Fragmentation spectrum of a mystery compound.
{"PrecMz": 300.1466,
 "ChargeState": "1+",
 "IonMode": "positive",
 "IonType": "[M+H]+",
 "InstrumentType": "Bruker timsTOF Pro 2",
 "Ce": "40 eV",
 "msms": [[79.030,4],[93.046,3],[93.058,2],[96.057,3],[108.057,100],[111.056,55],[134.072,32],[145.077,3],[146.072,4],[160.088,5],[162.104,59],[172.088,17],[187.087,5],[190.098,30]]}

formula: C15H17N5O2
smiles: O=C(Nc1ncccc1O)C1CCN(c2cnccn2)CC1
